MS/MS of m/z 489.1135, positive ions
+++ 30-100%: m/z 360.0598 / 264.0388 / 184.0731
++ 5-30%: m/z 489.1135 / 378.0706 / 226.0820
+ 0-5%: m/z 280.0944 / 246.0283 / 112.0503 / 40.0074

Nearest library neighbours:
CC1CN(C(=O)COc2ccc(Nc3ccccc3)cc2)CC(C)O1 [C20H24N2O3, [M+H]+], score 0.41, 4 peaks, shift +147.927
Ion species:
[M]+
Identify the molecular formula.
C14H27N4O11P2+
Note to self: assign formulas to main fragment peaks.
378.0706 C10H22NO10P2+; 264.0388 C5H16NO7P2+; 246.0283 C5H14NO6P2+; 226.0820 C9H12N3O4+; 184.0731 C5H15NO4P+
Hallmark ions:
184.0731 = phosphocholine head group
Compound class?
Nucleosides, nucleotides, and analogues > Pyrimidine nucleotides > Pyrimidine ribonucleotides
Which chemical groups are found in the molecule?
alcohol, quaternary ammonium, phosphate, pyrimidine
Best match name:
CDP-choline
Annotated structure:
C[N+](C)(C)CCOP(=O)(O)OP(=O)(O)OCC1OC(n2ccc(N)nc2=O)C(O)C1O
Which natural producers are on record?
Homo sapiens, Caenorhabditis elegans
Instrument:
Orbitrap ID-X
Collision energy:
NCE 20
